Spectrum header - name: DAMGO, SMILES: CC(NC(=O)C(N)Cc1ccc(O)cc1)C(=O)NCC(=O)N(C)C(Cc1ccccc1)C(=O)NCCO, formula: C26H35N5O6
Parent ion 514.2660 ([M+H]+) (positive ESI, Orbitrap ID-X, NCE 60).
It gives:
strong (>30%): 134.096 136.076
medium (5-30%): 207.113
weak (<5%): 91.054 119.049 119.073 191.118
